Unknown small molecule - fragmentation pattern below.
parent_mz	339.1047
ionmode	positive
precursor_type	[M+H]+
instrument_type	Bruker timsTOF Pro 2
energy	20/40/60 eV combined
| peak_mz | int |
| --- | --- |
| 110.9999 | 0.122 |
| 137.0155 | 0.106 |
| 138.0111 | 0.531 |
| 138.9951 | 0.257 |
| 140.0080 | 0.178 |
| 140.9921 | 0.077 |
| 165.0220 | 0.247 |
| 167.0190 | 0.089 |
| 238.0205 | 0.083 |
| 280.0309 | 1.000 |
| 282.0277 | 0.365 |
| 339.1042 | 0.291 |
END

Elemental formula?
C15H19ClN4OS
Propose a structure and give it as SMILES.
CCn1c(SCC(=O)NCCC)nnc1-c1cccc(Cl)c1
